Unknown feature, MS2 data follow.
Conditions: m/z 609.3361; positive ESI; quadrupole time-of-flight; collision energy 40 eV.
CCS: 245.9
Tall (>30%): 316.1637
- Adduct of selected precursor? [2M+Na]+
- Suggest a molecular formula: C15H23N3O3
- Structure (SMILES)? Cn1ccnc1C1OCCC1NC(=O)CC1(O)CCCC1
